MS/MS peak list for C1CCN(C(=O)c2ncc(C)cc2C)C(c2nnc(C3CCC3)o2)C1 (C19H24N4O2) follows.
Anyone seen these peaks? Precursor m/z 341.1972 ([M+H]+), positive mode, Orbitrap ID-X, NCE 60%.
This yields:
<5%: 79.0539, 202.0979, 148.0505, 217.1344
5-30%: 152.0706, 204.1136, 106.0649
>30%: 124.0755
